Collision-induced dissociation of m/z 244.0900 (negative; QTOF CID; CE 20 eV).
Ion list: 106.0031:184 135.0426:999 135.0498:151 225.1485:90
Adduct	[M-H]-
Formula	C13H12FN3O
Smiles	CCc1nc(C#N)c(NCc2ccc(F)cc2)o1
